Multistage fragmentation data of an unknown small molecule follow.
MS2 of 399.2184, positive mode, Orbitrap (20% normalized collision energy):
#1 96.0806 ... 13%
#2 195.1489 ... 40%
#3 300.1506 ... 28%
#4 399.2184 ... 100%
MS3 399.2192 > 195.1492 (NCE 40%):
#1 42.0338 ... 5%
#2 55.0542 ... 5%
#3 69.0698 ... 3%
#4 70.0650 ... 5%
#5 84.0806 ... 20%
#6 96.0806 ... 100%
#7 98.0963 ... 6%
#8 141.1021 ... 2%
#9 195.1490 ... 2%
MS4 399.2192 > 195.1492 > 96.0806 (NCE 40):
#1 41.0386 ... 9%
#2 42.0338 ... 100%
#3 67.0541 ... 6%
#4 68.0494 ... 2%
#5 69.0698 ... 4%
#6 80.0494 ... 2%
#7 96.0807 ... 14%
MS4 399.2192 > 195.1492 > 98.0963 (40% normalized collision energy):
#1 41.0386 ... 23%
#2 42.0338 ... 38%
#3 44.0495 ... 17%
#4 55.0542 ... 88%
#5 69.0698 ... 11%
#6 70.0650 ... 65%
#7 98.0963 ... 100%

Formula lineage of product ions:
C22H28FN4O2+ -(C11H9FN2O)-> C11H19N2O+ -(C5H9NO)-> C6H10N+
C22H28FN4O2+ -(C11H9FN2O)-> C11H19N2O+ -(C5H7NO)-> C6H12N+
Adduct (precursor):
[M+H]+
From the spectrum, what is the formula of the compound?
C22H27FN4O2
Which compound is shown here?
7-fluoro-N-methyl-N-{1-[2-oxo-2-(pyrrolidin-1-yl)ethyl]piperidin-4-yl}quinoline-6-carboxamide
Propose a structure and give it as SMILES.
CN(C(=O)c1cc2cccnc2cc1F)C1CCN(CC(=O)N2CCCC2)CC1
